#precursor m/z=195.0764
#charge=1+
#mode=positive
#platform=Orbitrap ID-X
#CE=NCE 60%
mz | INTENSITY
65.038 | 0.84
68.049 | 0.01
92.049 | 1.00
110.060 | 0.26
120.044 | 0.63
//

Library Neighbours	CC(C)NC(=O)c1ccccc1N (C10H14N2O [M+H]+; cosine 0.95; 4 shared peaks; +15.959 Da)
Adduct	[M+H]+
Formula	C9H10N2O3
Fragments	120.044 C7H6NO+, 92.049 C6H6N+
Class	Benzoic acids and derivatives
Np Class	Amino acids and Peptides / Small peptides
Groups	carboxylic acid; amide; aniline nitrogen; benzene ring
Name	4-Aminohippuric acid
Smiles	Nc1ccc(C(=O)NCC(=O)O)cc1
